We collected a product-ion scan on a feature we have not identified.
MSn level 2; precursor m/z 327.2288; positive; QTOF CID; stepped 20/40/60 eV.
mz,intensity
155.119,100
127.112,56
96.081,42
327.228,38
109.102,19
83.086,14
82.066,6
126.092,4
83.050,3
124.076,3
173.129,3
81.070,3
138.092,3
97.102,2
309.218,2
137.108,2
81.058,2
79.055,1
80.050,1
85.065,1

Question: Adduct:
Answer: [M+H]+
Question: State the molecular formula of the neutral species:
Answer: C17H30N2O4
Question: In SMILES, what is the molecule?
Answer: CNC(=O)CC1(O)CCCN(C(=O)C(C)(C)C2CCOCC2)C1
